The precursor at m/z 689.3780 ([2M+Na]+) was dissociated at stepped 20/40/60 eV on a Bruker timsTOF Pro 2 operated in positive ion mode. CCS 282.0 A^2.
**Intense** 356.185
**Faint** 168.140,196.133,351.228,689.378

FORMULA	C19H27NO4
SMILES	C1CCN(C(=O)c2ccc(OC3CCOCC3)cc2)CC1(C)CO
